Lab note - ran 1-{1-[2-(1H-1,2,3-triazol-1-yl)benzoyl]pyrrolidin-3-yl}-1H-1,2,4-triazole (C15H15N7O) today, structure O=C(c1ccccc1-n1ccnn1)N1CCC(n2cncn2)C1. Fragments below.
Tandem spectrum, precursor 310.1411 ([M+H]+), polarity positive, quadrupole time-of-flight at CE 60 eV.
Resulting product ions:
mz | rel. int.
:--- | :---
76.0318 | 79
77.0388 | 51
89.0394 | 575
91.0548 | 34
104.0263 | 125
116.0501 | 999
144.0453 | 66
146.0608 | 24
Collision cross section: 161.1
